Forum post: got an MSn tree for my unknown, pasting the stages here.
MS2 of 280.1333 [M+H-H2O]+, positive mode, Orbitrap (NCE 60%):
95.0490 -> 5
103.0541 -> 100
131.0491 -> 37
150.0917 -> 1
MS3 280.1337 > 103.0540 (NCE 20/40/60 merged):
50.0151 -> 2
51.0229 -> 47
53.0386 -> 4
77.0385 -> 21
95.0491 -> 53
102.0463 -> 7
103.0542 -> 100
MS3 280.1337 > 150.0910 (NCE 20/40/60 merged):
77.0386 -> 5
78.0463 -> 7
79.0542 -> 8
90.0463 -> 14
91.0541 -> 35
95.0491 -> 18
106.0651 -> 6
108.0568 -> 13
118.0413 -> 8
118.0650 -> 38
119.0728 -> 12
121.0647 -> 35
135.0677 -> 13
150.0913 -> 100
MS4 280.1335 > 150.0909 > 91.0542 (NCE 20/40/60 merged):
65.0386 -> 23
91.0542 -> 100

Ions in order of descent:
C18H18NO2+ -(C10H11NO2)-> C8H7+
C18H18NO2+ -(C9H6O)-> C9H12NO+ -(C2H5NO)-> C7H7+
Formula: C18H19NO3
Class: Cinnamic acids and derivatives / Cinnamic acid amides
Smiles: COc1ccc(C(O)CNC(=O)C=Cc2ccccc2)cc1
Name: (-)-aegeline
